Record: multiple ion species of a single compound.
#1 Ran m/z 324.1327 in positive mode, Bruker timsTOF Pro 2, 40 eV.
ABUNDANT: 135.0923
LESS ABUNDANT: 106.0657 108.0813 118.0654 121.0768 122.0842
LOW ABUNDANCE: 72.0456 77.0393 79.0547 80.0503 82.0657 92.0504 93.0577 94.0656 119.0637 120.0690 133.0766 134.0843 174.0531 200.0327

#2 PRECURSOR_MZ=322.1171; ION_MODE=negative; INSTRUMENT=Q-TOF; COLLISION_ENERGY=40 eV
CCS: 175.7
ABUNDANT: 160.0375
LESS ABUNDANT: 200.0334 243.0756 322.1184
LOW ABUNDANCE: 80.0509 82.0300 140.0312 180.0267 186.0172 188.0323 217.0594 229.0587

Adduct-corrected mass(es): 323.1254 from 324.1327 as [M+H]+, 323.1244 from 322.1171 as [M-H]-.
1. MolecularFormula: C16H16F3N3O
2. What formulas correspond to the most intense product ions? from the [M-H]- precursor, 243.0756 C11H10F3N2O-, 217.0594 C9H8F3N2O-, 200.0334 C9H5F3NO-, 160.0375 C7H5F3N-
3. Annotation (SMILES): O=C(CN1CCn2cccc2C1)Nc1ccc(C(F)(F)F)cc1
4. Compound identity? 2-{1H,2H,3H,4H-pyrrolo[1,2-a]pyrazin-2-yl}-N-[4-(trifluoromethyl)phenyl]acetamide
